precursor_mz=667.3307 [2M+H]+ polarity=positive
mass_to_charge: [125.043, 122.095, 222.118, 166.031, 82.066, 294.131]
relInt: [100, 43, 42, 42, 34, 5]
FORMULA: C16H23N5OS
SMILES: CCC(NC(=O)c1nnn(C2CCNCC2)c1C)c1cccs1
INSTRUMENT: Bruker timsTOF Pro 2
COLLISION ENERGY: 60 eV
CCS: 277.3
